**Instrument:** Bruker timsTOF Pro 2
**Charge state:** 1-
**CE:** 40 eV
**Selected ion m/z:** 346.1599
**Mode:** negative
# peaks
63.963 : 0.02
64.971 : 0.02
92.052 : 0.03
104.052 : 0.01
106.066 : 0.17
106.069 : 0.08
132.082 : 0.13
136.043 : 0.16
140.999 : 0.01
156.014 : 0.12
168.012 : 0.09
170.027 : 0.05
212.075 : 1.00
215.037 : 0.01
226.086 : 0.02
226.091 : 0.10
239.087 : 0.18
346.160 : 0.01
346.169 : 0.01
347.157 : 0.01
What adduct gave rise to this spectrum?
[M-H]-
Formulas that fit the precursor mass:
C18H22F5N (-0.2 ppm), C10H27ClFN7OS (+0.4 ppm), C18H25N3O2S (+1.2 ppm), C9H26ClN7O5 (-3.5 ppm), C20H26ClNO2 (+5.7 ppm); 51 CHNOPSFCl formulas within 10 ppm
Formula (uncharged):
C18H25N3O2S
Annotation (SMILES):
CC(NCc1ccccc1S(=O)(=O)NC(C)(C)C)c1cccnc1
